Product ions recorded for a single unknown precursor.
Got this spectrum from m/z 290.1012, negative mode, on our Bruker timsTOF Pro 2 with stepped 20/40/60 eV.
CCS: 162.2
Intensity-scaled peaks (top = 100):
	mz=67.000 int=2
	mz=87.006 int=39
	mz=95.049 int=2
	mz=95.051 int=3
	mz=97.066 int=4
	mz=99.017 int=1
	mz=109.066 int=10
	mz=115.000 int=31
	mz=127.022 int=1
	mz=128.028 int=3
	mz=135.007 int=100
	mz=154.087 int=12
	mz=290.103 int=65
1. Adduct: [M-H]-
2. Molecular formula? C13H16F3NO3
3. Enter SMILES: O=C(NCC1CCCCC1O)c1ccoc1C(F)(F)F
